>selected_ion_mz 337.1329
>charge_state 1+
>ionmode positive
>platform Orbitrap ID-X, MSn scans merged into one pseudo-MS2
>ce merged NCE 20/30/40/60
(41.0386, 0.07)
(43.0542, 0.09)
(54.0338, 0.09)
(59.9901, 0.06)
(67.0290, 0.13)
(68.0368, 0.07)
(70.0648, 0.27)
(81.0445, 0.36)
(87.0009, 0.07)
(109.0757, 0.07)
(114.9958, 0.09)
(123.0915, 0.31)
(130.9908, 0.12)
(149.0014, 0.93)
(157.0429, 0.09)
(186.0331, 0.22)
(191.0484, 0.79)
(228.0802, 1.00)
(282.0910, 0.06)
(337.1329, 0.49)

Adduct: [M+H]+
Candidate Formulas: C15H20N4O3S (0.0 ppm), C15H17F5N2O (-1.4 ppm), C18H16F4N2 (+2.0 ppm), C10H15F3N8O2 (-4.1 ppm); 31 CHNOPSFCl formulas within 5 ppm
Formula: C15H20N4O3S
Rdbe: 8
Groups: sulfonamide, pyridine, imidazole
Smiles: Cc1cc(OC2CN(S(=O)(=O)c3cn(C(C)C)cn3)C2)ccn1
